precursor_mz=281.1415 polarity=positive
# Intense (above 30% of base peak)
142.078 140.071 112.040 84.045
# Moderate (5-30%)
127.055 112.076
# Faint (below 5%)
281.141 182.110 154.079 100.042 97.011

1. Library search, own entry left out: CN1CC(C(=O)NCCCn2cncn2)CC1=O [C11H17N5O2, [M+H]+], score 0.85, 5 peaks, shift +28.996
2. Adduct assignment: [M+H]+
3. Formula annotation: C13H17FN4O2
4. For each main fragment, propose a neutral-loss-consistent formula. 154.079 C7H9FN3+, 142.078 C6H9FN3+, 140.071 C7H10NO2+, 112.076 C6H10NO+, 112.040 C5H6NO2+, 84.045 C4H6NO+
5. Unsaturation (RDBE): 7
6. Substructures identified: imide; pyrimidine; aryl fluoride
7. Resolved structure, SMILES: CCc1ncnc(NCCCN2C(=O)CCC2=O)c1F
8. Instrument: Bruker timsTOF Pro 2
9. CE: 40 eV
10. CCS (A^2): 164.9
